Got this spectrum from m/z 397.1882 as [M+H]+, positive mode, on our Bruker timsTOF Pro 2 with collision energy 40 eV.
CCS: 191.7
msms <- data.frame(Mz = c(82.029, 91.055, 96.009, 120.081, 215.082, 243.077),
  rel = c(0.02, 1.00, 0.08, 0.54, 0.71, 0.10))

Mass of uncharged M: 396.1798
Possible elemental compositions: C21H30ClFN2S (+1.8 ppm), C11H28ClF3N8S (+2.8 ppm), C21H24N4O4 (+2.9 ppm), C20H27F2N2O2P (+7.8 ppm), C18H26ClFN6O (-7.9 ppm); 97 CHNOPSFCl formulas within 10 ppm
State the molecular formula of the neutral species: C21H24N4O4
Neutral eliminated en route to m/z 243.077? C8H14N2O
Ring/double-bond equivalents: 12
2D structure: O=C(Cn1c(=O)ccn(Cc2ccccc2)c1=O)N1CCN(C(=O)C2CC2)CC1
